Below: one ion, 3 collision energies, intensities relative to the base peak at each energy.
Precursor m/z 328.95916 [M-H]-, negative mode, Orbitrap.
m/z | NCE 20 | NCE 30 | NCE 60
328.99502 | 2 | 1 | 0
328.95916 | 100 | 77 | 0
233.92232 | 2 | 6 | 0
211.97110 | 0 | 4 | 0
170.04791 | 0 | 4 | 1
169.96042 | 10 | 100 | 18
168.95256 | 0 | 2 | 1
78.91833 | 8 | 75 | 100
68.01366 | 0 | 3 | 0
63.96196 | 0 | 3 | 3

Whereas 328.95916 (C11H10BrN2O3S-) is the most intense fragment under gentle conditions, 78.91833 (Br-) prevails under harsh ones.
Which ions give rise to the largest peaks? 169.96042 C6H5BrN-, 78.91833 Br-. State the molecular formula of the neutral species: C11H11BrN2O3S. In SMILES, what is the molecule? Cc1noc(C)c1S(=O)(=O)Nc1ccc(Br)cc1.
